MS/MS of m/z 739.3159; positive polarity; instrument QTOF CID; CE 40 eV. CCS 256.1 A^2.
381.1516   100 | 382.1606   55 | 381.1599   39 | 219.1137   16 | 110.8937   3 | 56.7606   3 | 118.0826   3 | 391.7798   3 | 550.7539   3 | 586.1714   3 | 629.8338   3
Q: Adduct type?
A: [2M+Na]+
Q: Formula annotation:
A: C18H22N4O4
Q: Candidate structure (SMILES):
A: c1ccnc(OC)c1C(=O)N1CCCCC1c1nnc(C2CCCO2)o1
